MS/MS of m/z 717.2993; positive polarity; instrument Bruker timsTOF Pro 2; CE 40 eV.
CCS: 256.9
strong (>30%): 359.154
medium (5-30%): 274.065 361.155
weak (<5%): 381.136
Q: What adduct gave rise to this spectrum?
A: [2M+H]+
Q: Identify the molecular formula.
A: C18H22N4O2S
Q: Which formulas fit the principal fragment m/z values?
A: 359.154 C18H23N4O2S+
